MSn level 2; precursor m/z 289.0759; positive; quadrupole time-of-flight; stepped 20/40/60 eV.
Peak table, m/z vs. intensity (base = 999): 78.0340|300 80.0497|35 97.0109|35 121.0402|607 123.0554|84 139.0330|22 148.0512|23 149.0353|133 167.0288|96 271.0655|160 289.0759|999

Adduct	[M+H]+
Neutral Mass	288.0681
Precursor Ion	C13H13N4O2S+
Fragments	271.0655 C13H11N4OS+; 167.0288 C7H7N2OS+; 149.0353 C7H5N2O2+; 121.0402 C6H5N2O+; 78.0340 C5H4N+
Neutral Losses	H2O (water) to 271.0655
Formula	C13H12N4O2S
Rdbe	10
Groups	amide; pyridine; thiazole
Smiles	NC(=O)c1ccc(C(=O)Nc2nc3c(s2)CCC3)nc1
